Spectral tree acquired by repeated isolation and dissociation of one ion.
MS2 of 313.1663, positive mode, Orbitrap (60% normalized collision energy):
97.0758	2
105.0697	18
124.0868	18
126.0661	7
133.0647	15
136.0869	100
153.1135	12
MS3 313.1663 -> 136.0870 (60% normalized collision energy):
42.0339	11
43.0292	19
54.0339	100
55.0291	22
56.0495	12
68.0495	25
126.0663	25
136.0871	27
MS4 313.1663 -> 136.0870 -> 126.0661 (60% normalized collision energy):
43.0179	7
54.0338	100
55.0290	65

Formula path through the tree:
C17H21N4O2+ -(C10H11NO2)-> C7H10N3+
adduct: [M+H]+
formula: C17H20N4O2
smiles: O=C(NCCc1nnc2n1CCC2)C1CCOc2ccccc21
